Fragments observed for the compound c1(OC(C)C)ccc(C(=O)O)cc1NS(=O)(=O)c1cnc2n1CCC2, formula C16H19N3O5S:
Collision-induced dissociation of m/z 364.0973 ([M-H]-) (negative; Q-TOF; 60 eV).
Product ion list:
# MZ  rel_int  label
96.0323  0.089
105.0454  0.072  C6H5N2-
106.0289  1.000  C6H4NO-
106.0528  0.174
107.0604  0.763  C6H7N2-
108.0448  0.654  C6H6NO-
122.0240  0.064  C6H4NO2-
134.0605  0.197  C8H8NO-
145.0410  0.131
150.0188  0.093  C7H4NO3-
171.0234  0.820  C6H7N2O2S-
185.0591  0.152
